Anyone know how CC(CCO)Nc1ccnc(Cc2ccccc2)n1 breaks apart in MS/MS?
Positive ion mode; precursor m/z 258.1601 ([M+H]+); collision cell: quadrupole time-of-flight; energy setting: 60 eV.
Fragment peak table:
91.055 100 C7H7+ / 186.103 9 C11H12N3+ / 81.046 9 C4H5N2+ / 115.055 5 / 169.077 4 C11H9N2+ / 118.066 3 / 69.046 2 / 184.088 2 C11H10N3+
